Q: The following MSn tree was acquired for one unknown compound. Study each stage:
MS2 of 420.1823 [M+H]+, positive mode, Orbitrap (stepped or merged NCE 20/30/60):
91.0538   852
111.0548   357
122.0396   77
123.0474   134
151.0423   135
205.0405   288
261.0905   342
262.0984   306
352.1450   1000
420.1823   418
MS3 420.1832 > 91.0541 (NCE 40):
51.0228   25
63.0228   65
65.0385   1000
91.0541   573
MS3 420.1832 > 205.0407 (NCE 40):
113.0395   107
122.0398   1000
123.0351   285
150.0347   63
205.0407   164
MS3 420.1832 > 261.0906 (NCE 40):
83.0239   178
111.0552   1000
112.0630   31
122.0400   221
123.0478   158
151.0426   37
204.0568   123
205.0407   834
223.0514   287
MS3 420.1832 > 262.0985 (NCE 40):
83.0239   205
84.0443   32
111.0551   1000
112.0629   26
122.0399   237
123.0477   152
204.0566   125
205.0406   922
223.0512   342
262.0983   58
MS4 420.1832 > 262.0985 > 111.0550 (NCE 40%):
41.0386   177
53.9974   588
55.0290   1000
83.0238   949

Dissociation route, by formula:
C23H23FN5O2+ -(C16H16FN5O2)-> C7H7+
C23H23FN5O2+ -(C13H17N3)-> C10H6FN2O2+
C23H23FN5O2+ -(C10H10N2)-> C13H13FN3O2+
1. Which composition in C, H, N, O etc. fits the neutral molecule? C23H22FN5O2
2. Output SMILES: O=C(NCCCn1ccnc1)c1nn(-c2ccc(F)cc2)cc1OCc1ccccc1
